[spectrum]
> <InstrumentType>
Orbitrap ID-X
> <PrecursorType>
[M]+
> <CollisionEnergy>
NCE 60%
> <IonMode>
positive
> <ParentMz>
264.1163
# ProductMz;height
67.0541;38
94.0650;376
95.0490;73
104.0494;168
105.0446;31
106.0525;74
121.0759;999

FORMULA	C13H18N3OS+
SMILES	Cc1ccc(C[n+]2csc(CCO)c2C)c(N)n1
